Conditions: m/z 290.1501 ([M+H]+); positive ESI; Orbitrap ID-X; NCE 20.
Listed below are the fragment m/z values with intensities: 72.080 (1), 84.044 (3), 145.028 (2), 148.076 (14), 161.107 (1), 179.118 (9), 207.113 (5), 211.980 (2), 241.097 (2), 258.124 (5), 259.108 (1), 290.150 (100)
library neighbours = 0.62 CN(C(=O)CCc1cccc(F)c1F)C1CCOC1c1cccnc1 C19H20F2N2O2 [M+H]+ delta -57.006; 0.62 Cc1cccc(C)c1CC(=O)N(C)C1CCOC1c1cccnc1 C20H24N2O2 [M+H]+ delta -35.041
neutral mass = 289.1426
formula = C15H19N3O3
fragments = 258.124 C14H16N3O2+, 207.113 C11H15N2O2+, 179.118 C10H15N2O+, 148.076 C9H10NO+
rdbe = 8
smiles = CN(C(=O)C1CCC(=O)N1)C1CCOC1c1cccnc1
